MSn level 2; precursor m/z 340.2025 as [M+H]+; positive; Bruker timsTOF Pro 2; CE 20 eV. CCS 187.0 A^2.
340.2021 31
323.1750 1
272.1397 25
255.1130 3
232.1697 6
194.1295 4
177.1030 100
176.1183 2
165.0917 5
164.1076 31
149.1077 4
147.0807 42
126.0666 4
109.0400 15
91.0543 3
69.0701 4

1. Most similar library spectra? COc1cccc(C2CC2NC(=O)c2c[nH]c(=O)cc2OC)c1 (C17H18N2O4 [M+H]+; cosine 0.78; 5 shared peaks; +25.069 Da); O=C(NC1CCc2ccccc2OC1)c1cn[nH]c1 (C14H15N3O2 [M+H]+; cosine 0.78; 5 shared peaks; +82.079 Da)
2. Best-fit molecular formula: C20H25N3O2
3. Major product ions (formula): 272.1397 C15H18N3O2+; 177.1030 C10H13N2O+; 164.1076 C10H14NO+; 147.0807 C10H11O+; 109.0400 C5H5N2O+
4. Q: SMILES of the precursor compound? COc1ccc(C2(NC(=O)c3cc(C)n(C(C)C4CC4)n3)CC2)cc1
